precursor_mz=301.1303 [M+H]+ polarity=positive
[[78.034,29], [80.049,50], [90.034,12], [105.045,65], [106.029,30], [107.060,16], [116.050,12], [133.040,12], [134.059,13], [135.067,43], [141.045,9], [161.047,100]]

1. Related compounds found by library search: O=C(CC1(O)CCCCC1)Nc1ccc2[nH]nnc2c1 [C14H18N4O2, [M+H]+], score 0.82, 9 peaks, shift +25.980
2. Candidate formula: C15H16N4O3
3. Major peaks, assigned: 161.047 C7H5N4O+; 135.067 C6H7N4+; 116.050 C8H6N+; 106.029 C6H4NO+
4. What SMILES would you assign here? c1c(NC(=O)C2(C(=O)O)CC3(CCC3)C2)ccc2[nH]nnc12
5. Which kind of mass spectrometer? Bruker timsTOF Pro 2
6. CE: 60 eV
7. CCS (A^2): 177.8
